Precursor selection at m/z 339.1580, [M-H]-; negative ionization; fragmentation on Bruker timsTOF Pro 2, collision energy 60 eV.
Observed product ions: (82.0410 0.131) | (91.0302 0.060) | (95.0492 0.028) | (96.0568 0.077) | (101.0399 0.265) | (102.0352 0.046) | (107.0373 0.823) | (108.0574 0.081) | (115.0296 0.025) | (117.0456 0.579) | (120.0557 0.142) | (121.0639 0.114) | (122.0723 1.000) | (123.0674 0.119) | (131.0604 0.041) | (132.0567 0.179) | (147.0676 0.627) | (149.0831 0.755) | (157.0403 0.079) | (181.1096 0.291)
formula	C17H20N6O2
smiles	c12ccccc1nn(CC(=O)N1CC(OC)CC1c1nc(C)n[nH]1)c2
